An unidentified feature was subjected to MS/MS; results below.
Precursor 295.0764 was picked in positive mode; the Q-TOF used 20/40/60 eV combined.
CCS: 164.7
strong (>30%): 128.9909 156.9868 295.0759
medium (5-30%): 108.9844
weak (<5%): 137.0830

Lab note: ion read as [M+H]+, so M = 295.0764 - 1.0073 = 294.0691 Da.
54 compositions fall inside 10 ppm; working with C13H12ClFN4O (+2.6 ppm; RDBE 9).
My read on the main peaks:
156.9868 C7H3ClFO+, loss of C6H10N4
128.9909 C6H3ClF+, loss of C7H10N4O
108.9844 C6H2Cl+, loss of C7H11FN4O
Product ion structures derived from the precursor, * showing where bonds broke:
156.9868 *C(=O)c1cc(Cl)ccc1F
128.9909 *c1cc(Cl)ccc1F
108.9844 *c1ccc(Cl)cc1*
Best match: O=C(c1cc(Cl)ccc1F)N1CCC(c2nnc[nH]2)C1 [C13H12ClFN4O]
